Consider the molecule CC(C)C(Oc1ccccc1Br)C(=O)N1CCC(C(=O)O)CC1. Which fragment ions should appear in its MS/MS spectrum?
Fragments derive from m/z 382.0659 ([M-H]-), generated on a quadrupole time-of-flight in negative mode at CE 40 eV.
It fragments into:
strong (>30%): 78.919 [Br-] 170.945 [C6H4BrO-]
medium (5-30%): 128.072 [C6H10NO2-]
